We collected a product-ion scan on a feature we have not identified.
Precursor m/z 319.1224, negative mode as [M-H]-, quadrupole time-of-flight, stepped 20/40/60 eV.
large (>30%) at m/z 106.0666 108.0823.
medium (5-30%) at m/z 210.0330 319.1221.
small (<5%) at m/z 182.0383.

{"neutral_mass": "320.1292", "formula": "C17H21ClN2O2", "rdbe": "8", "groups": "amide; nitrile; benzene ring; aryl chloride", "smiles": "CCOc1ccc(CNC(=O)C2(C#N)CCCCC2)cc1Cl", "name": "N-[(3-chloro-4-ethoxyphenyl)methyl]-1-cyanocyclohexane-1-carboxamide"}
